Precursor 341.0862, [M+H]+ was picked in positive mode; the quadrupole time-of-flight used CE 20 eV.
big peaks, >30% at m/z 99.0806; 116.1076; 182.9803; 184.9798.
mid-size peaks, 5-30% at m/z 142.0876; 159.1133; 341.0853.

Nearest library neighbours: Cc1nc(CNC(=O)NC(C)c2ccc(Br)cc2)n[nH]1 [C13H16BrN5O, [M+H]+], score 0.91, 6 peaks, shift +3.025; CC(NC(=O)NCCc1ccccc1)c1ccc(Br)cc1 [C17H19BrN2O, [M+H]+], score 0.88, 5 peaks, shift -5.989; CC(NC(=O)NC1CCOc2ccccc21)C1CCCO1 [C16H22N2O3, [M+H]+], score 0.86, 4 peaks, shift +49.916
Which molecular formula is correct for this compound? C15H21BrN2O2
Can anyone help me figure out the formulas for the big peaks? 182.9803 C8H8Br+, 159.1133 C7H15N2O2+, 142.0876 C7H12NO2+, 116.1076 C6H14NO+, 99.0806 C6H11O+
Which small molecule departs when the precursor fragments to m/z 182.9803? C7H14N2O2
SMILES: CC(NC(=O)NCC1CCOCC1)c1ccc(Br)cc1
